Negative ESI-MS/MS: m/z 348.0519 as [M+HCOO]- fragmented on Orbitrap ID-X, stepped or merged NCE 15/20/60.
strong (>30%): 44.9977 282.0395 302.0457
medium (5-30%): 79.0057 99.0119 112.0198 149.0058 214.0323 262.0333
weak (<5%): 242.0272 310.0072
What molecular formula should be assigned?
C13H12F3NO2S
Proposed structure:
FC(F)(F)CCC(=O)NCc1cc(-c2ccco2)cs1
